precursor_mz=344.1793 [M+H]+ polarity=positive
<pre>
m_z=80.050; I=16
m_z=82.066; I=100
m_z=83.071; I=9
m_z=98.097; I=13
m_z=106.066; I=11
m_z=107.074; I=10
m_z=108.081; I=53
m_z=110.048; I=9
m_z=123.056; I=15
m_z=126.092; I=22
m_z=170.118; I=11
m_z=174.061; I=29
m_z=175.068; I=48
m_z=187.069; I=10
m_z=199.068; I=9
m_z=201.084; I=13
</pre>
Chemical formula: C16H23F2N3O3. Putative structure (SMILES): O(CC(F)F)c1cccc(NC(=O)CC2CCN(OCC)CC2)n1. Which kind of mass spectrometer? Bruker timsTOF Pro 2. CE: 40 eV. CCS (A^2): 181.7.
